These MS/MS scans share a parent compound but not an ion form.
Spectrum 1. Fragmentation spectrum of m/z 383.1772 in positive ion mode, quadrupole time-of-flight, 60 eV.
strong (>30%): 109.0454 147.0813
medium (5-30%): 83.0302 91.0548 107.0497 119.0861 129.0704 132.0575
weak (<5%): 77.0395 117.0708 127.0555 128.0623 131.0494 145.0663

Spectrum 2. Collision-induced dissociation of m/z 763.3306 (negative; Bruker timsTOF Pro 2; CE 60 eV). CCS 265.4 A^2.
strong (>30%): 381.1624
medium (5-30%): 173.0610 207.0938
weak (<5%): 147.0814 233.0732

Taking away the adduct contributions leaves 382.1699 from 383.1772 as [M+H]+, 382.1689 from 763.3306 as [2M-H]-.
{"formula": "C22H23FN2O3", "fragments": "from the [M+H]+ precursor, 132.0575 C9H8O+, 131.0494 C9H7O+, 129.0704 C10H9+, 128.0623 C10H8+, 109.0454 C7H6F+", "name": "1-[(3-fluorophenyl)methyl]-4-(5-hydroxy-1,2,3,4-tetrahydronaphthalene-1-carbonyl)piperazin-2-one", "smiles": "O=C1CN(C(=O)C2CCCc3c(O)cccc32)CCN1Cc1cccc(F)c1"}
